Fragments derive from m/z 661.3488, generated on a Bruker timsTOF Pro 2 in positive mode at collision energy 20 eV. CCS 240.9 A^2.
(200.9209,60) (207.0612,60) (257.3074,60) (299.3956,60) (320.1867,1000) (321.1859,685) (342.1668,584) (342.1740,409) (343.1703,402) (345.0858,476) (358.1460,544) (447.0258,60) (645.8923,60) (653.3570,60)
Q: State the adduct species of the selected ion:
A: [2M+Na]+
Q: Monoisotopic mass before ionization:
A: 319.1784
Q: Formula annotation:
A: C18H25NO4
